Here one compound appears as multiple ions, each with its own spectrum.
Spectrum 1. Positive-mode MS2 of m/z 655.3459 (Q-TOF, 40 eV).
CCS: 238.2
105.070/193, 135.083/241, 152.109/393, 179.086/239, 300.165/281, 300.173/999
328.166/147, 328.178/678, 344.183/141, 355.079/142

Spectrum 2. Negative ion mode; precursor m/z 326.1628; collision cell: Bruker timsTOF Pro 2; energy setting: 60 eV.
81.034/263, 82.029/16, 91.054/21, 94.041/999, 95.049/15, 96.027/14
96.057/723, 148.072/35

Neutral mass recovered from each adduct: 327.1693 from 655.3459 as [2M+H]+; 327.1701 from 326.1628 as [M-H]-.
Formula: C17H21N5O2
Fragments: from the [M-H]- precursor, 96.057 C4H6N3-; 94.041 C4H4N3-; 81.034 C5H5O-
Smiles: c1cc(C)ccc1CN1CCC(NC(=O)Cc2cnnn2C)C1=O
Name: 2-(1-methyl-1H-1,2,3-triazol-5-yl)-N-{1-[(4-methylphenyl)methyl]-2-oxopyrrolidin-3-yl}acetamide
